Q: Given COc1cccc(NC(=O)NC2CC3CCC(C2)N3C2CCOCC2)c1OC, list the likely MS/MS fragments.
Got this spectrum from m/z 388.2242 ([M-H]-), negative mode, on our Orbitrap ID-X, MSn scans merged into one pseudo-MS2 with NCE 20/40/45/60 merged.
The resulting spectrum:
40.0190	4	C2H2N-
41.0030	2	C2HO-
66.0346	7	C4H4N-
92.0138	2
94.0295	41
95.0135	4
122.0242	100
137.0471	28	C7H7NO2-
152.0703	18	C8H10NO2-
